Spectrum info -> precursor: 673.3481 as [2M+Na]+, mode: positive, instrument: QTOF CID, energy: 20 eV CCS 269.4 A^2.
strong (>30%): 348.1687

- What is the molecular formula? C19H23N3O2
- Note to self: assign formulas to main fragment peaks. 348.1687 C19H23N3NaO2+
